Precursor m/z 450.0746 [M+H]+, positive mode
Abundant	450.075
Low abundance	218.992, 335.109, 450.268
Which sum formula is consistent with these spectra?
C20H17F2N3O3S2
Ring/double-bond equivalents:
13
Identify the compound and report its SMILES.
Cc1ccc(-n2nc3c(c2NC(=O)c2ccccc2S(=O)(=O)C(F)F)CSC3)cc1
MS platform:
Orbitrap ID-X
Energy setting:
NCE 20
